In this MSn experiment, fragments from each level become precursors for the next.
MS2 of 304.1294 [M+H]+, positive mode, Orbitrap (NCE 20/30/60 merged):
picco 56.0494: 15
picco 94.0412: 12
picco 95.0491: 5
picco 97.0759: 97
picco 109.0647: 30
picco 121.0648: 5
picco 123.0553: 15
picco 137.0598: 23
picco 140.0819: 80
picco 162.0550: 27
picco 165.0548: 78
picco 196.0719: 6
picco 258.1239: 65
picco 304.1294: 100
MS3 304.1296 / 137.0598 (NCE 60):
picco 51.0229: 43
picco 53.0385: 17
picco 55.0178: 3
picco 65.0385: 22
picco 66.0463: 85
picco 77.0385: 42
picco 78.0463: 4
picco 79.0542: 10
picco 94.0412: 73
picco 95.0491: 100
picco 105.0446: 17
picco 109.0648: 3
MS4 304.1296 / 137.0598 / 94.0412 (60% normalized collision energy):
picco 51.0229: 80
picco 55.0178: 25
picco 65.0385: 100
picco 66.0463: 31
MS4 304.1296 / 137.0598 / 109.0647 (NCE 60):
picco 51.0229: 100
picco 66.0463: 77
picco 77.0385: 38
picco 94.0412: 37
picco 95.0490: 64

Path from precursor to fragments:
C15H18N3O4+, minus C7H9N3O2 gives C8H9O2+, minus C2H3O gives C6H6O+
C15H18N3O4+, minus C7H9N3O2 gives C8H9O2+, minus CO gives C7H9O+
Formula: C15H17N3O4
Smiles: COc1ccc(C(NC(=O)c2cc(C)nn2C)C(=O)O)cc1
